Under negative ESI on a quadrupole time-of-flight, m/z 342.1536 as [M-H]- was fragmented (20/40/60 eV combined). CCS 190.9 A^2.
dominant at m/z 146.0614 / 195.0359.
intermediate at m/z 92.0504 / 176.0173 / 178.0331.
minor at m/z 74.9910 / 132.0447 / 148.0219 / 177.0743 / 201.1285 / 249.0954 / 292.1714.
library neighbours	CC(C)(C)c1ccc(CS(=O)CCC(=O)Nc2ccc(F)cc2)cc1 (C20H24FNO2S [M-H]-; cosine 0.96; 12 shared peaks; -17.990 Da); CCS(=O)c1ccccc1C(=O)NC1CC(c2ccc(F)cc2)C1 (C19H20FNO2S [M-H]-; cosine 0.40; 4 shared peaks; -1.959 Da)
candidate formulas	C20H25NO2S (+0.8 ppm), C10H23F2N7O2S (+2.0 ppm), C17H23F2NO4 (+4.0 ppm), C10H26FN7OS2 (-4.5 ppm), C13H22FN7OS (+5.3 ppm); 46 CHNOPSFCl formulas within 10 ppm
formula	C20H25NO2S
fragments	195.0359 C9H9NO2S-, 176.0173 C9H6NOS-, 146.0614 C9H8NO-
groups	amide, benzene ring
smiles	c1(NC(=O)CCS(=O)Cc2ccc(C(C)(C)C)cc2)ccccc1
